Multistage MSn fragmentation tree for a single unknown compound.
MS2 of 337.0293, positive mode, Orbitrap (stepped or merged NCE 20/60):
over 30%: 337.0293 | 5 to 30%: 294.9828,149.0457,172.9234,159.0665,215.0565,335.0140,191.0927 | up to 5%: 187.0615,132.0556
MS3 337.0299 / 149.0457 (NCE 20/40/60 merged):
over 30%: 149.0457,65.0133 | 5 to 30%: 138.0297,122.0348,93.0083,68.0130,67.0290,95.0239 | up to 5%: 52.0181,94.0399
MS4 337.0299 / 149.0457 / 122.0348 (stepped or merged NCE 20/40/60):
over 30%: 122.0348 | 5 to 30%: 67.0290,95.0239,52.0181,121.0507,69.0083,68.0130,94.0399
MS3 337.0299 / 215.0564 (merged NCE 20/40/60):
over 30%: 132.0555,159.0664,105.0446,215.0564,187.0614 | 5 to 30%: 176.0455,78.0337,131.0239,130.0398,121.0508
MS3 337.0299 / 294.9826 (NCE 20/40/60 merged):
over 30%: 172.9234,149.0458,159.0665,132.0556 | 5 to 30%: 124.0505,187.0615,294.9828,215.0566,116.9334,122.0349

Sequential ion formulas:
C13H14BrN4O2+, minus C7H9BrO gives C6H5N4O+, minus CHN gives C5H4N3O+
C13H14BrN4O2+, minus C3H7Br gives C10H7N4O2+
C13H14BrN4O2+, minus C3H6 gives C10H8BrN4O2+
Which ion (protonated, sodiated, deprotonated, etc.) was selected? [M+H]+. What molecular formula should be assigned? C13H13BrN4O2. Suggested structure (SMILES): O=C(Nc1cnc(N2CCCC2)nc1)c1ccc(Br)o1.
